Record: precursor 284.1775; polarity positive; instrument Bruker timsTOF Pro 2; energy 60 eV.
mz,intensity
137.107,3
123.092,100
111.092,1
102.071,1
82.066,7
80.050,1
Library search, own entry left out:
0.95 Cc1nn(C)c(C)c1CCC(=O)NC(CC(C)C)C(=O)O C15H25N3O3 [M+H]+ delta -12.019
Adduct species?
[M+H]+
MolecularFormula:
C14H22FN3O2
What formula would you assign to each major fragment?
123.092 C7H11N2+; 82.066 C5H8N+
Compound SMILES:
Cc1nn(C)c(C)c1CCC(=O)N1CC(F)CC1CO
